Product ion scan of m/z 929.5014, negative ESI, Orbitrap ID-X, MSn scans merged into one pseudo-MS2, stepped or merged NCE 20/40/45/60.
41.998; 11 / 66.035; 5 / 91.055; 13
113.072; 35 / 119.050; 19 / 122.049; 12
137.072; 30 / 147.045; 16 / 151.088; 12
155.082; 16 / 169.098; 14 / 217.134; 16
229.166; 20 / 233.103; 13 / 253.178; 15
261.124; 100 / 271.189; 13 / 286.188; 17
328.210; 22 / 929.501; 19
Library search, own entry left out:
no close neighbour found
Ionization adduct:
[M-H]-
Exact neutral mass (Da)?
930.5076
Chemical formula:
C46H66N12O9
Class-specific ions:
41.998 = cyanate
Molecule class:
Amino acids, peptides, and analogues
In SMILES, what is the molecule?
CCC(C)C(NC(=O)C(Cc1ccc(O)cc1)NC(=O)C(NC(=O)C(N)CCCN=C(N)N)C(C)C)C(=O)NC(Cc1cnc[nH]1)C(=O)N1CCCC1C(=O)NC(Cc1ccccc1)C(=O)O
Compound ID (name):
Angiotensin iii
